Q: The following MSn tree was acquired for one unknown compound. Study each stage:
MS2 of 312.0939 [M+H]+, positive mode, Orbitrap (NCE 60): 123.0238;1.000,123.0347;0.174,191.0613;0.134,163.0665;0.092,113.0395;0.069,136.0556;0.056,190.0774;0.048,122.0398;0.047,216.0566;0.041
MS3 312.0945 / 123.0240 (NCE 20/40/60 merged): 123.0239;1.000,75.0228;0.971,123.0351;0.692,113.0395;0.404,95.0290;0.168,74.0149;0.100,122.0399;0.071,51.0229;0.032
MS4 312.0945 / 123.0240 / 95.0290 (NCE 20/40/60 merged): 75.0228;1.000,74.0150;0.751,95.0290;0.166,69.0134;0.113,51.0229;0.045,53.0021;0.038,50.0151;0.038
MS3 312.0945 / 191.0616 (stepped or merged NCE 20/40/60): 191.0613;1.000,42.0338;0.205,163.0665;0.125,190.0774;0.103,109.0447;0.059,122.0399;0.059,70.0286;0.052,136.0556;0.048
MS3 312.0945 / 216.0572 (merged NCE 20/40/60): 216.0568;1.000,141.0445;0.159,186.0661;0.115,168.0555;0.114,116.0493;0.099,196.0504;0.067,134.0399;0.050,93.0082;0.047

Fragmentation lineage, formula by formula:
C17H12F2N3O+, minus C10H8FN3 gives C7H4FO+, minus CO gives C6H4F+
C17H12F2N3O+, minus C6H5F gives C11H7FN3O+
Q: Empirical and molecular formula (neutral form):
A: C17H11F2N3O
Q: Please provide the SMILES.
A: C(=O)(Nc1cnc(-c2ccc(F)cc2)nc1)c1ccc(F)cc1
